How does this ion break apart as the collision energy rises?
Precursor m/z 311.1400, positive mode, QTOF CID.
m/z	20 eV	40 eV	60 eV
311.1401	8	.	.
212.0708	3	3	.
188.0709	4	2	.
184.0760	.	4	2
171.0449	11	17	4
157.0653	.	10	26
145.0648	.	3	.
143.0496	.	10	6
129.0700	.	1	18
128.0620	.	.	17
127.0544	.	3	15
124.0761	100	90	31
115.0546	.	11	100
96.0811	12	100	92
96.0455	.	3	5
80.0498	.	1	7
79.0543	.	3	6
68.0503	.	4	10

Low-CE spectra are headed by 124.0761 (C7H10NO+); high-CE spectra are headed by 115.0546 (C9H7+).
What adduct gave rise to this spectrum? [M+H]+. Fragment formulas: 171.0449 C11H7O2+; 143.0496 C10H7O+; 129.0700 C10H9+; 128.0620 C10H8+; 127.0544 C10H7+; 124.0761 C7H10NO+; 115.0546 C9H7+; 96.0811 C6H10N+. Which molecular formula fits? C18H18N2O3. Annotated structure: O=C(NC1CC(=O)N(C2CC2)C1)c1cccc(-c2ccoc2)c1.
